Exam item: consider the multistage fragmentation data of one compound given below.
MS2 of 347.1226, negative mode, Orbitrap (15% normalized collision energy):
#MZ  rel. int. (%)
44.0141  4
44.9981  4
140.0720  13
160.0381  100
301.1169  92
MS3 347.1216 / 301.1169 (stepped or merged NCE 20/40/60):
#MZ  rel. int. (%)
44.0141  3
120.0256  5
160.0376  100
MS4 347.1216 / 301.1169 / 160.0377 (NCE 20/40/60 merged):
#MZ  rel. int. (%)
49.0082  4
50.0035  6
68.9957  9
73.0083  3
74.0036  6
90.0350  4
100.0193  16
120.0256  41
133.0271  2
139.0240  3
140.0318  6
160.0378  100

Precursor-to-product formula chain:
C15H18F3N2O4-, minus CH2O2 gives C14H16F3N2O2-, minus C7H11NO2 gives C7H5F3N-
1. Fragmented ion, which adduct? [M+HCOO]-
2. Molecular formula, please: C14H17F3N2O2
3. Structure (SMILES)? O=C(NCCC(O)C1CC1)Nc1cccc(C(F)(F)F)c1
